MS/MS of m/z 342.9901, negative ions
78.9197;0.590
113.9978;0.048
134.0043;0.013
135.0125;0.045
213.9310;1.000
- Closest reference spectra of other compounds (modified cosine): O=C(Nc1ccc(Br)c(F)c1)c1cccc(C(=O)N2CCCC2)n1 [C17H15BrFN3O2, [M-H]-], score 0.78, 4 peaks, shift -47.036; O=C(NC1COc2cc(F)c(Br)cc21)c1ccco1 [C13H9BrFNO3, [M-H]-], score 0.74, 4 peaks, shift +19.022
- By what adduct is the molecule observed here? [M-H]-
- Chemical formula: C13H11BrF2N2O2
- functional_groups: amide, benzene ring, aryl fluoride, aryl bromide
- Molecular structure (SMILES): n1oc(C)c(CC(=O)Nc2cc(Br)c(F)cc2F)c1C
- Instrument: Bruker timsTOF Pro 2
- CE: 40 eV
- CCS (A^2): 166.2
